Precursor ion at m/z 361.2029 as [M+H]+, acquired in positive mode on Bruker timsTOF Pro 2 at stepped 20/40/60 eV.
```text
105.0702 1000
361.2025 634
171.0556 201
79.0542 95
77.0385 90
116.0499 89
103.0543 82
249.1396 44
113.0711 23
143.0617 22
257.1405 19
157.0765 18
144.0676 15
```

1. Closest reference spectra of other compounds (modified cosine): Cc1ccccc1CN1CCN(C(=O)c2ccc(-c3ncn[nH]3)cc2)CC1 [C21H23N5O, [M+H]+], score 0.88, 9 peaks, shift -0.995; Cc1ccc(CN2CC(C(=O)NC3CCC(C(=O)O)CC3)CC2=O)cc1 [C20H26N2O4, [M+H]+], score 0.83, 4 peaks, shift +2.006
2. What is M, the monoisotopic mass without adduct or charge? 360.1950
3. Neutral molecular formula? C22H24N4O
4. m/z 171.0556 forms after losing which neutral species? C12H18N2
5. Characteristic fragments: 77.0385 = phenyl
6. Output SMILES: Cc1ccccc1CN1CCN(C(=O)c2cncn2-c2ccccc2)CC1
